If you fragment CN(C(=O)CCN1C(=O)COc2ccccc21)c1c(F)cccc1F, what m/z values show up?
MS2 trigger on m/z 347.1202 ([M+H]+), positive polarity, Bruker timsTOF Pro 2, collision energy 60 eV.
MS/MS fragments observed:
77.039|0.20
79.055|0.11
91.055|0.03
106.066|0.10
107.050|0.34
129.039|0.04
134.061|1.00
150.056|0.04
CCS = 174.8
